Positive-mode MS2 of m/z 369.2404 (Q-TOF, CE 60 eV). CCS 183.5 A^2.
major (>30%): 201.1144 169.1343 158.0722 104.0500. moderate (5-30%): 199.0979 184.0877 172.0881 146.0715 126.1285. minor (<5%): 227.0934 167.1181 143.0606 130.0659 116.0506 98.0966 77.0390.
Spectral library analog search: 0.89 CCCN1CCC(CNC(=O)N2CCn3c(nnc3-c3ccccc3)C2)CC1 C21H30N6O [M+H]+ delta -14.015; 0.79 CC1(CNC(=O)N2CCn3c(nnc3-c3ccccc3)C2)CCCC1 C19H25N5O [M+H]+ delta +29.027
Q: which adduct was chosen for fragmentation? [M+H]+
Deduce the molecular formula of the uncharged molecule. C20H28N6O
Top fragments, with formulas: 201.1144 C11H13N4+, 199.0979 C11H11N4+, 184.0877 C11H10N3+, 172.0881 C10H10N3+, 169.1343 C9H17N2O+, 158.0722 C9H8N3+, 146.0715 C8H8N3+, 126.1285 C8H16N+
Indicative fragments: 77.0390 = phenyl
Deduced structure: N1(C(=O)NCCC2CCN(C)CC2)CCn2c(nnc2-c2ccccc2)C1
Library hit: N-[2-(1-methylpiperidin-4-yl)ethyl]-3-phenyl-5H,6H,7H,8H-[1,2,4]triazolo[4,3-a]pyrazine-7-carboxamide
